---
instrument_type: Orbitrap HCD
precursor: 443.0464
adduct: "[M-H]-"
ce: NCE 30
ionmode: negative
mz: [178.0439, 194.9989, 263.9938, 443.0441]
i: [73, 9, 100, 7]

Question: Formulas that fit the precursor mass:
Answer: C17H15F3N4O3S2 (-0.2 ppm), C24H22Cl2S2 (-0.7 ppm), C13H15ClF6N2O6 (+3.1 ppm); 199 CHNOPSFCl formulas within 5 ppm
Question: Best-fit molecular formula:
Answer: C17H15F3N4O3S2
Question: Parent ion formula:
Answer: C17H14F3N4O3S2-
Question: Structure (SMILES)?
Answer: Cc1nnc2sc(C(=O)NCc3ccc(S(=O)(=O)C(F)(F)F)cc3)c(N)c2c1C
